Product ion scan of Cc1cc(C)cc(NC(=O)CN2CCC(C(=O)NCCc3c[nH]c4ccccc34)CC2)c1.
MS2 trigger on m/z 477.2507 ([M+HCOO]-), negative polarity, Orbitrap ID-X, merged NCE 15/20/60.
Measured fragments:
abundant [30-100%]: 120.082 [C8H10N-] 139.088 [C7H11N2O-] 431.245 [C26H31N4O2-]. less abundant [5-30%]: 44.998 167.083 [C8H11N2O2-] 270.162 [C16H20N3O-] 282.162 [C17H20N3O-] 288.172 [C16H22N3O2-].
